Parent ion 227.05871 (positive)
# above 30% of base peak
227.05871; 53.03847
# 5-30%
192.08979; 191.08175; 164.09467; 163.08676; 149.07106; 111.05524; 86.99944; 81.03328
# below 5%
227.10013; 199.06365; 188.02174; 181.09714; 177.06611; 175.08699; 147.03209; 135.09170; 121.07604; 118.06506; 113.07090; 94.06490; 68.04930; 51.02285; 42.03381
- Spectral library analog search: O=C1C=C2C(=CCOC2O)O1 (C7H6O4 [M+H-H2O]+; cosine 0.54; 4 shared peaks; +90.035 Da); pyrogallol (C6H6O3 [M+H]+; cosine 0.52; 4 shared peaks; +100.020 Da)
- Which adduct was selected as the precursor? [M+H]+
- Monoisotopic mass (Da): 226.0509
- What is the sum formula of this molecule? C10H11ClN2O2
- Main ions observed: 199.06365 C9H12ClN2O+; 192.08979 C10H12N2O2+; 191.08175 C10H11N2O2+; 175.08699 C10H11N2O+; 164.09467 C9H12N2O+; 163.08676 C9H11N2O+; 149.07106 C8H9N2O+
- Which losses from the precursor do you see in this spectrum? CO (carbon monoxide) to 199.06365, Cl (a chlorine radical) to 192.08979, ClH (hydrogen chloride) to 191.08175
- Total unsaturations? 6
- Predicted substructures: pyrazole
- Give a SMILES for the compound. Cc1c(C)n2c(CCl)c(C)c(=O)n2c1=O
- Putative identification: Monochlorobimane
- Instrument: Orbitrap ID-X
- Collision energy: NCE 20/45/60 merged
